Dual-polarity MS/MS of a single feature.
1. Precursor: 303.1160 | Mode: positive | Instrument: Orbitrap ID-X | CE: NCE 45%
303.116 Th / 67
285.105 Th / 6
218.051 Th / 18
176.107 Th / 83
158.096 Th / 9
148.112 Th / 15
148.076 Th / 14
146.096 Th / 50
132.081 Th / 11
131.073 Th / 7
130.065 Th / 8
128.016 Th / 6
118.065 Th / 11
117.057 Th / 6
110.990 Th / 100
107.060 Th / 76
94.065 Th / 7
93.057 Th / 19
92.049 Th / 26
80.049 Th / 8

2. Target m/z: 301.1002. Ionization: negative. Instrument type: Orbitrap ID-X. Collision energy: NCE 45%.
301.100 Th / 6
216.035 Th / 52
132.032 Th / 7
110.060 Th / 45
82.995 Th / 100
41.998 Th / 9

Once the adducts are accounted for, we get 302.1087 from 303.1160 as [M+H]+; 302.1075 from 301.1002 as [M-H]-.
- Suggest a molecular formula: C16H18N2O2S
- Fragmentation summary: from the [M+H]+ precursor, 176.107 C11H14NO+; 146.096 C10H12N+; 110.990 C5H3OS+; 107.060 C6H7N2+; 92.049 C6H6N+
- Write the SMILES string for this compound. O=C(NC(c1cccnc1)C1CCOCC1)c1ccsc1
